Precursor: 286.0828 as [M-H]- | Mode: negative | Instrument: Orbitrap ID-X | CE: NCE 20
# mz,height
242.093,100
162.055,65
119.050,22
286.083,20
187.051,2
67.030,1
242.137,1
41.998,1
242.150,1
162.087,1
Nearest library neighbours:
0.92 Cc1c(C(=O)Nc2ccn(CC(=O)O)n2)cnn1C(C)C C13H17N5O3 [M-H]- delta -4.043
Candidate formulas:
C14H13N3O4 (-1.8 ppm), C8H22N3O2PS2 (+3.4 ppm), C13H16F2NO2P (+4.9 ppm); 14 CHNOPSFCl formulas within 5 ppm
What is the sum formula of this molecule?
C14H13N3O4
Which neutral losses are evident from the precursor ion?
CO2 (carbon dioxide) to 242.093
Detected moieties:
carboxylic acid; amide; benzene ring; pyrazole
Deduced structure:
O=C(O)Cn1ccc(NC(=O)c2ccc3c(c2)CCO3)n1
